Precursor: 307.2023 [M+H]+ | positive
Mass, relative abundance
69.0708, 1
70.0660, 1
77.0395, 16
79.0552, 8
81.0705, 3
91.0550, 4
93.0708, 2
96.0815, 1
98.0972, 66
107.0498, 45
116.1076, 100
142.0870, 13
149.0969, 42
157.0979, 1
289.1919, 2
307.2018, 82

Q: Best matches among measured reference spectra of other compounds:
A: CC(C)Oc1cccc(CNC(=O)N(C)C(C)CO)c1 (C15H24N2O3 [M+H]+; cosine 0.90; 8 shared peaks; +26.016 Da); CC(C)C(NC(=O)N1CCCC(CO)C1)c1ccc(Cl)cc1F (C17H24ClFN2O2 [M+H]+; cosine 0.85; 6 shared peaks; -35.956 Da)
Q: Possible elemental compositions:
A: C17H26N2O3 (+2.2 ppm), C17H26F4 (-6.7 ppm), C14H30N2O3S (-8.8 ppm); 14 CHNOPSFCl formulas within 10 ppm
Q: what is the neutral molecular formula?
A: C17H26N2O3
Q: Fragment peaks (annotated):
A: 149.0969 C10H13O+, 116.1076 C6H14NO+, 107.0498 C7H7O+, 98.0972 C6H12N+, 77.0395 C6H5+
Q: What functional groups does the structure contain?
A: alcohol, urea, benzene ring, pyrrolidine
Q: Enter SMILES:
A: CCCOc1cccc(CNC(=O)N2CCC(C(C)O)C2)c1
Q: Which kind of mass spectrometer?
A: Bruker timsTOF Pro 2
Q: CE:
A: stepped 20/40/60 eV
Q: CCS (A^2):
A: 180.5
